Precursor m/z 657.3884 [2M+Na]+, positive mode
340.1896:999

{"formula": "C19H27NO3", "precursor_ion": "C38H54N2NaO6+", "instrument": "Bruker timsTOF Pro 2", "collision_energy": "60 eV", "ccs": "259.5"}
